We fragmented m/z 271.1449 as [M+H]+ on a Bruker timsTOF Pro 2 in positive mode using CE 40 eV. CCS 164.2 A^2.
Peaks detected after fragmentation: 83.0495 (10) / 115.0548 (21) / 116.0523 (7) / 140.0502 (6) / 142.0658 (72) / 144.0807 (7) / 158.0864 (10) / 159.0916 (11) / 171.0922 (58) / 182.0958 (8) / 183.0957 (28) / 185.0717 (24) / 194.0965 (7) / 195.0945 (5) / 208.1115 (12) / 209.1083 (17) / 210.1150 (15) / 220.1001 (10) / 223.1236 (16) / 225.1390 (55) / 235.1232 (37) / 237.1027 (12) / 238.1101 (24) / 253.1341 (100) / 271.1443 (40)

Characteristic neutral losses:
H2O (water) to 253.1341; H4O2 (two waters) to 235.1232; CH2O2 (formic acid (or H2O + CO)) to 225.1390
Which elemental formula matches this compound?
C16H18N2O2
Present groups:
carboxylic acid, aniline nitrogen, benzene ring, pyridine, pyrrolidine
Inferred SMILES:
Cc1cc(N2CC(C)C(C(=O)O)C2)nc2ccccc12
